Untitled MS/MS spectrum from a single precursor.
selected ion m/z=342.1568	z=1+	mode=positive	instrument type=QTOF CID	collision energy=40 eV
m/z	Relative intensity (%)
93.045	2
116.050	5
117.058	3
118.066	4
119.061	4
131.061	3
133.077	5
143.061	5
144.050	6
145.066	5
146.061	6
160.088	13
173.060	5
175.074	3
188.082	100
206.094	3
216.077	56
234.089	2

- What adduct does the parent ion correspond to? [M+H]+
- Formula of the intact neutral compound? C17H19N5O3
- Which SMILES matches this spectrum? Cc1cc(CN(C)C(=O)c2cc(C3CC3)nc3c2c(=O)[nH]n3C)no1
